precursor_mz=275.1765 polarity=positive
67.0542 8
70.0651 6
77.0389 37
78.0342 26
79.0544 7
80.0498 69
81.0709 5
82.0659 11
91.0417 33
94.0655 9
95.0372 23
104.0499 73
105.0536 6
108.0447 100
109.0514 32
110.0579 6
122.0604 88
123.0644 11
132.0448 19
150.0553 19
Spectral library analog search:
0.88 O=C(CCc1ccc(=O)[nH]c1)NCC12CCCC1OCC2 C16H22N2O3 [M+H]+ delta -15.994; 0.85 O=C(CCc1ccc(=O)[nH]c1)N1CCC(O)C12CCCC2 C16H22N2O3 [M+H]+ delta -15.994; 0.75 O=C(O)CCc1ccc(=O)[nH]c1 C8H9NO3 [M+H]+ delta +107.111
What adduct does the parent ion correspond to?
[M+H]+
Formula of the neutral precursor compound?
C16H22N2O2
Label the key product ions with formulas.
122.0604 C7H8NO+; 108.0447 C6H6NO+; 104.0499 C7H6N+
Predicted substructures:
amide, pyridine, piperidine
SMILES:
C1CC1C1CCCN(C(=O)CCc2ccc(=O)[nH]c2)C1
MS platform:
Bruker timsTOF Pro 2
Energy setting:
60 eV
Collision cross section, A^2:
174.3
